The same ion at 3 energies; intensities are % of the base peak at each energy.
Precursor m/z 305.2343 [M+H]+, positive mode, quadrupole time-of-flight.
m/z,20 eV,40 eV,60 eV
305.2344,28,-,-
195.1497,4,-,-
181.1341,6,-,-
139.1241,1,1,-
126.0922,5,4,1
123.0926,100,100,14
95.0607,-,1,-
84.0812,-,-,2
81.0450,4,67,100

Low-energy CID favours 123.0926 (C7H11N2+), whereas high-energy CID favours 81.0450 (C4H5N2+).
1. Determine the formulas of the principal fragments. 123.0926 C7H11N2+; 81.0450 C4H5N2+
2. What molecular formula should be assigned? C17H28N4O
3. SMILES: CCCn1cc(CN2CCCC2CN(C(C)=O)C2CC2)cn1
